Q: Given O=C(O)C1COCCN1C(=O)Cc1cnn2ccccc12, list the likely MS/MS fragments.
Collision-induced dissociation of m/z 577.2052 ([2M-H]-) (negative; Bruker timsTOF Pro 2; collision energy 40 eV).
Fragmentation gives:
**> 30 %** 130.0515 [C5H8NO3-]	175.0517	288.0991 [C14H14N3O4-]
**5–30 %** 244.1107 [C13H14N3O2-]
CCS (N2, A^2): 222.4
